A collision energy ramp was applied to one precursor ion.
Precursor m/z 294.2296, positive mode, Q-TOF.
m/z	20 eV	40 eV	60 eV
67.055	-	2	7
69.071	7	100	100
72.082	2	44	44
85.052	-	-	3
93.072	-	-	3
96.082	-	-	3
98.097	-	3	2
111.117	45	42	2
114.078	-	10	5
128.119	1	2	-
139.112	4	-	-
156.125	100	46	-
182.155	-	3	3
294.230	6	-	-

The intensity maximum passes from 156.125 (C6H14N5+) at low energy to 69.071 (C5H9+) at high energy.
What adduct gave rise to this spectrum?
[M+H]+
Major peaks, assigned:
156.125 C6H14N5+, 114.078 C3H8N5+, 111.117 C8H15+, 72.082 C4H10N+, 69.071 C5H9+
MolecularFormula:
C15H27N5O
Structure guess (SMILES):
CC(C)N(CCc1nn[nH]n1)C(=O)C1CCCCCCC1
